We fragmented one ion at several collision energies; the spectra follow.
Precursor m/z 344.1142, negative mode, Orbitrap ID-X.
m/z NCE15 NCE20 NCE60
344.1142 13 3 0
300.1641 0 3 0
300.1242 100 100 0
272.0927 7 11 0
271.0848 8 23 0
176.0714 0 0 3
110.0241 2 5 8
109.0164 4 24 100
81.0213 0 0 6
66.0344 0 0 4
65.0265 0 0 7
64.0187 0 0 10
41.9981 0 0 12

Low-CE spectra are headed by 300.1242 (C17H18NO4-); high-CE spectra are headed by 109.0164 (C5H3NO2-).
Which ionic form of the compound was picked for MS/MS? [M-H]-. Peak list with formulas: 300.1242 C17H18NO4-; 272.0927 C15H14NO4-; 271.0848 C15H13NO4-; 109.0164 C5H3NO2-; 41.9981 CNO-. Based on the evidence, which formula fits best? C18H19NO6. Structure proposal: N(Cc1cc2c(cc1OCC)CC(C)O2)C(=O)c1ccc(C(=O)O)o1.
